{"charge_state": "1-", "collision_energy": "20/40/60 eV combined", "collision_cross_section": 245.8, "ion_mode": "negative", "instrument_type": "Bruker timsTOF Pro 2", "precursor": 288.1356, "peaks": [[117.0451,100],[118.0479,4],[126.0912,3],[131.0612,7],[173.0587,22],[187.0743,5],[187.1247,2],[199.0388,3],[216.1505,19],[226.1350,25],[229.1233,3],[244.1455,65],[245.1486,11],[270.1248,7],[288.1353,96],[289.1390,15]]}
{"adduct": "[M-H]-", "neutral_mass": "289.1426", "precursor_ion": "C15H18N3O3-", "fragments": "270.1248 C15H16N3O2-; 244.1455 C14H18N3O-; 226.1350 C14H16N3-; 216.1505 C13H18N3-; 117.0451 C7H5N2-", "formula": "C15H19N3O3", "smiles": "CC(C)(C)CN(CC(=O)O)C(=O)c1cn2ccccc2n1"}
